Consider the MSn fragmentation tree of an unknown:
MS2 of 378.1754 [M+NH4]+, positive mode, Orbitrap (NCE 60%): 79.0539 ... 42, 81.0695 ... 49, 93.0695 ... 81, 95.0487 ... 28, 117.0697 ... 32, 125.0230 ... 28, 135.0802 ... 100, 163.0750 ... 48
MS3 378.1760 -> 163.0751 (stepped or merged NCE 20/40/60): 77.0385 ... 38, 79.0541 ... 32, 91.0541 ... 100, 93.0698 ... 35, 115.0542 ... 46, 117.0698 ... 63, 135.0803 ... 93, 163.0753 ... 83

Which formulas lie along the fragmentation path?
C16H28NO9+ -(C6H17NO7)-> C10H11O2+
{"formula": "C16H24O9", "class": "Terpene glycosides", "smiles": "CC1CCC2C(C(=O)O)=COC(OC3OC(CO)C(O)C(O)C3O)C12", "reported_from": "Argylia radiata, Nepeta cataria, Pedicularis verticillata, Pedicularis kansuensis and 4 more"}
